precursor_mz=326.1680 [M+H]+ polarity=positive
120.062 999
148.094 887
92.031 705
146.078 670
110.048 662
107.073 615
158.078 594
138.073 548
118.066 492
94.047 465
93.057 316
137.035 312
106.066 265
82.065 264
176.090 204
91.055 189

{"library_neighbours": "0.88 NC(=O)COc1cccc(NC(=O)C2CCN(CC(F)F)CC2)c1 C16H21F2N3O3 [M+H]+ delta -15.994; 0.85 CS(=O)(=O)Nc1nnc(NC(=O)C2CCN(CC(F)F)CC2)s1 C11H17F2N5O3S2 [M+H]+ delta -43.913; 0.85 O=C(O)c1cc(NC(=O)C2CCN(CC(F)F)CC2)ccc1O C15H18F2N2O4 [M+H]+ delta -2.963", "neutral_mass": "325.1602", "candidate_formulas": "C16H21F2N3O2 (+1.7 ppm), C19H23N3S (-1.7 ppm), C16H24FN3OS (-5.2 ppm), C11H21F6N3O (+5.7 ppm), C12H17F2N9 (+9.9 ppm); 30 CHNOPSFCl formulas within 10 ppm", "formula": "C16H21F2N3O2", "fragments": "148.094 C7H12F2N+, 120.062 C5H8F2N+, 92.031 C3H4F2N+", "groups": "amide, tertiary amine, pyridine, piperidine", "smiles": "CC1CN(C(=O)C2CCN(CC(F)F)CC2)c2cccnc2O1", "instrument": "Bruker timsTOF Pro 2", "collision_energy": "60 eV", "ccs": "173.8"}
